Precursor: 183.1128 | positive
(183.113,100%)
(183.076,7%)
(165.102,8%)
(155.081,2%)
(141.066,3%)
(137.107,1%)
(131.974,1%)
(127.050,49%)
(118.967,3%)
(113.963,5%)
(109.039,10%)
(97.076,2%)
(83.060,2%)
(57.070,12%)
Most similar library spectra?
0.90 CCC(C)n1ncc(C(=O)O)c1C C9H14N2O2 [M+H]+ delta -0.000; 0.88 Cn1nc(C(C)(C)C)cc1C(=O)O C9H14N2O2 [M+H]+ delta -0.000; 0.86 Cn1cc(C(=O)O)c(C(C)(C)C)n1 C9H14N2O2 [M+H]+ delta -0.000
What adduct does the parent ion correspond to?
[M+H]+
Formula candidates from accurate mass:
C9H14N2O2 (0.0 ppm), C4H15ClN6 (+4.7 ppm)
Neutral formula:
C9H14N2O2
What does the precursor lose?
H2O (water) to 165.102
Deduced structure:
CCC(C)n1nc(C(=O)O)cc1C
Identify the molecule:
1-(butan-2-yl)-5-methyl-1H-pyrazole-3-carboxylic acid
Instrument:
Orbitrap ID-X
Collision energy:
20% (normalized)
